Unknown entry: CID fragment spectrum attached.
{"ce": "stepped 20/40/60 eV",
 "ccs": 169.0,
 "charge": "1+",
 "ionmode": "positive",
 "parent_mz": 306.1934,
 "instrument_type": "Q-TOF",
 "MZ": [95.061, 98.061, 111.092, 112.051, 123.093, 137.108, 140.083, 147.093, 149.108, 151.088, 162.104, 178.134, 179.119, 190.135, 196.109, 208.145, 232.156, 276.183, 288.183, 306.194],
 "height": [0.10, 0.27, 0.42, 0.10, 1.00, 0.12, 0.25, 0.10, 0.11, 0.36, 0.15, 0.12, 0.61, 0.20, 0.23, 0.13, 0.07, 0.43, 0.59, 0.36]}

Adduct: [M+H]+. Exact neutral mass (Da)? 305.1852. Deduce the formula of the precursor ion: C15H24N5O2+. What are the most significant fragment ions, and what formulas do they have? 288.183 C15H22N5O+, 276.183 C14H22N5O+, 179.119 C10H15N2O+, 123.093 C7H11N2+, 111.092 C6H11N2+. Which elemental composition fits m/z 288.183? C15H22N5O+. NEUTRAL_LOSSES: H2O (water) to 288.183; CH2O (formaldehyde) to 276.183. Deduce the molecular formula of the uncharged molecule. C15H23N5O2. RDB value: 7. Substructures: secondary amine; pyrazole. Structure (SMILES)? CCc1nc(CNC2CCOC2c2c(C)nn(C)c2C)no1.
